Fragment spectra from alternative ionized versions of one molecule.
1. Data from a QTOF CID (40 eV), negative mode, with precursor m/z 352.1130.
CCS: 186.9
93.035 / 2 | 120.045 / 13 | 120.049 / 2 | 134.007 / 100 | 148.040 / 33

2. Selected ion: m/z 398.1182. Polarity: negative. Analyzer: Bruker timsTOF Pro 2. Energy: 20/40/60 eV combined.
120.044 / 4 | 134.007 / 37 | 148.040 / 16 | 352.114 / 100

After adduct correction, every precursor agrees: 353.1203 from 352.1130 as [M-H]-, 353.1200 from 398.1182 as [M+HCOO]-.
Q: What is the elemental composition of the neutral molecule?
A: C19H19N3O2S
Q: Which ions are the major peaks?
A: from the [M+HCOO]- precursor, 352.114 C19H18N3O2S-; 148.040 C8H6NO2-; 134.007 C7H4NS-
Q: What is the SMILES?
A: O=C(NCc1cccc(O)c1)N1CCCC1c1nc2ccccc2s1
